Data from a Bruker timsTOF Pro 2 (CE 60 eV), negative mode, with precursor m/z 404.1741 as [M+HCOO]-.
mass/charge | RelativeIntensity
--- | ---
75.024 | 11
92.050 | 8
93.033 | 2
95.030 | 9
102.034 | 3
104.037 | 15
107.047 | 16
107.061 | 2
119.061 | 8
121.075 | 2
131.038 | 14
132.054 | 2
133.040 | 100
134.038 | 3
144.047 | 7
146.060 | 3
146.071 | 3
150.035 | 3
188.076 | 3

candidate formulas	C18H22FN5O2 (+0.4 ppm), C17H26FNO6 (+4.1 ppm), C21H29NS2 (+4.9 ppm), C15H26FN5O2S (-9.0 ppm); 50 CHNOPSFCl formulas within 10 ppm
formula	C18H22FN5O2
groups	amide, tertiary amine, benzene ring, pyrrolidine, pyrazole, aryl fluoride
smiles	Cn1cc(C2CN(CC(=O)NCc3ccccc3F)CC2C(N)=O)cn1
